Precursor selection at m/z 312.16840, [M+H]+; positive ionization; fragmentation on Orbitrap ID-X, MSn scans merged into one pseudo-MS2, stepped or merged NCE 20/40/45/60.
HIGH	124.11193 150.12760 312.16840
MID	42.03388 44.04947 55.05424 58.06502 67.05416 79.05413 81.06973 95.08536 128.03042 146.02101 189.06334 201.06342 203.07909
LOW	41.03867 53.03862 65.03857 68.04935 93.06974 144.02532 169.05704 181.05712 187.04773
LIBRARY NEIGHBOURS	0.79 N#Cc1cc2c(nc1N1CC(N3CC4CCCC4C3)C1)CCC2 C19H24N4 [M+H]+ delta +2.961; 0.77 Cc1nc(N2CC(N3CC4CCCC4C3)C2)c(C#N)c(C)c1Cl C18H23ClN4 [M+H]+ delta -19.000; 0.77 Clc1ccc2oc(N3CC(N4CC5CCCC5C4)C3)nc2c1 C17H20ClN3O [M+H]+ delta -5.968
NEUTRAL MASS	311.1609
FORMULA	C16H20F3N3
PRECURSOR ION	C16H21F3N3+
FRAGMENTS	203.07909 C9H10F3N2+, 201.06342 C9H8F3N2+, 150.12760 C10H16N+, 124.11193 C8H14N+, 95.08536 C7H11+, 81.06973 C6H9+, 67.05416 C5H7+, 55.05424 C4H7+
RDBE	7
SMILES	FC(F)(F)c1cccnc1N1CC(N2CC3CCCC3C2)C1
